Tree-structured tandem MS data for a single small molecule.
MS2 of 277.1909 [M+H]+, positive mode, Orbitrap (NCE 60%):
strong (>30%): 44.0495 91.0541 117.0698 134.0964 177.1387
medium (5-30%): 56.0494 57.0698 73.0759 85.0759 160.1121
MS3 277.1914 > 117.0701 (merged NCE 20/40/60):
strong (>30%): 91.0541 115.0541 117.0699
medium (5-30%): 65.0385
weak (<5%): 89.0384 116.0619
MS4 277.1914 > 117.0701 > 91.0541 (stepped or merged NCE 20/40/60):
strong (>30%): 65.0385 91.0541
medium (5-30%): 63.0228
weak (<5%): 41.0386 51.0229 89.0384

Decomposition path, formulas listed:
C16H25N2O2+ -(C7H16N2O2)-> C9H9+ -(C2H2)-> C7H7+
formula: C16H24N2O2
smiles: CC(C)(C)OC(=O)N1CCNCC1Cc1ccccc1
name: (S)-1-Boc-2-benzylpiperazine
